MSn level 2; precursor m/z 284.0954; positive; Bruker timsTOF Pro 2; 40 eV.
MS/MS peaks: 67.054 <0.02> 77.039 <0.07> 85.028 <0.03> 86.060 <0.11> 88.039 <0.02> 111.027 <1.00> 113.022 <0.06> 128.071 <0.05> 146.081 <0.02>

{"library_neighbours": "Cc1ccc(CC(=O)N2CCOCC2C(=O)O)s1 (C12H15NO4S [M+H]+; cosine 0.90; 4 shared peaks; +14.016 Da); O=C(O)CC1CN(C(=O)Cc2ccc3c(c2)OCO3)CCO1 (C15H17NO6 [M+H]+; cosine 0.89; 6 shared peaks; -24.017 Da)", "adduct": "[M+H]+", "neutral_mass": "283.0878", "formula": "C13H17NO4S", "fragments": "128.071 C6H10NO2+, 113.022 C5H5O3+, 111.027 C6H7S+, 86.060 C4H8NO+, 85.028 C4H5O2+", "name": "2-{4-[2-(thiophen-2-yl)propanoyl]morpholin-2-yl}acetic acid", "smiles": "CC(C(=O)N1CCOC(CC(=O)O)C1)c1cccs1"}
